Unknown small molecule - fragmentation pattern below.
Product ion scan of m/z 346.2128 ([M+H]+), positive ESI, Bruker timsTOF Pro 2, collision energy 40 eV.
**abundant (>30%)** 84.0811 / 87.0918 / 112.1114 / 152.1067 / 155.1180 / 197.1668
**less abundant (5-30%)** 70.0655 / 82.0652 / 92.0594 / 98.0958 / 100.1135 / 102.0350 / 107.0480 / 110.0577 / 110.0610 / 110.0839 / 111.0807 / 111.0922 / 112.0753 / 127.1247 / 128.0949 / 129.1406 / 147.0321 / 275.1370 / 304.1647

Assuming [M+H]+, subtracting the adduct gives 346.2128 - 1.0073 = 345.2055 Da for the neutral.
Elemental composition C19H27N3O3 (+0.8 ppm, RDBE 8), picked from 27 formulas within 10 ppm.
Reading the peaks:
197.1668 C11H21N2O+, loss of C8H7NO2
155.1180 C8H15N2O+, loss of C11H13NO2
152.1067 C9H14NO+, loss of C10H14N2O2
87.0918 C4H11N2+, loss of C15H17NO3
84.0811 C5H10N+, loss of C14H18N2O3
Portions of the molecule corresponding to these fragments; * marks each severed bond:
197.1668 *CCCC(=O)N1CC(C)C(N(C)C)C1
155.1180 *C(=O)N1CC(C)C(N(C)C)C1
152.1067 *CCCC(=O)N1CC(*)C(C)C1
Conclusion: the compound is COc1cc(C#N)ccc1OCCCC(=O)N1CC(C)C(N(C)C)C1, formula C19H27N3O3.
